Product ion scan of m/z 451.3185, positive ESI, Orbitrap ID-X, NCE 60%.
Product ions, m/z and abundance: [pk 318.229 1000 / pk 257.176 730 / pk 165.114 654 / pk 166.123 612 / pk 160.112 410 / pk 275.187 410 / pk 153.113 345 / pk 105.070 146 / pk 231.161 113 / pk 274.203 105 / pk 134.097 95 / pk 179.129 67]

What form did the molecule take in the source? [M+H]+
From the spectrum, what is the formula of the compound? C26H38N6O
What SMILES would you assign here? c1(N2CCC(CCC(=O)NCCN3CCc4ccccc4C3)CC2)cc(NCCC)ncn1
Give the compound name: 3-{1-[6-(PROPYLAMINO)PYRIMIDIN-4-YL]PIPERIDIN-4-YL}-N-[2-(1,2,3,4-TETRAHYDROISOQUINOLIN-2-YL)ETHYL]PROPANAMIDE
